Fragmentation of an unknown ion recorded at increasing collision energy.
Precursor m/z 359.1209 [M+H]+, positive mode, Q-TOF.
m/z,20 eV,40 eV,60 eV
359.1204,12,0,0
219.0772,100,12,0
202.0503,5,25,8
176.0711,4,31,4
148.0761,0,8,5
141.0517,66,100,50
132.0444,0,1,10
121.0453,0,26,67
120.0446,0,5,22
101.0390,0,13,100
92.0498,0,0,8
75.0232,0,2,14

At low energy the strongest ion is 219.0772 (C11H11N2O3+), but at high energy 101.0390 (C8H5+) outgrows it.
Question: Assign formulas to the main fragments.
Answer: 219.0772 C11H11N2O3+, 202.0503 C11H8NO3+, 176.0711 C10H10NO2+, 141.0517 C8H7F2+, 132.0444 C8H6NO+, 121.0453 C8H6F+, 120.0446 C7H6NO+, 101.0390 C8H5+
Question: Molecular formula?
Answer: C19H16F2N2O3
Question: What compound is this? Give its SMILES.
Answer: CC(NC(=O)c1ccc(N2C(=O)CCC2=O)cc1)c1ccc(F)cc1F
Question: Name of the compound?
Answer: N-[1-(2,4-difluorophenyl)ethyl]-4-(2,5-dioxopyrrolidin-1-yl)benzamide
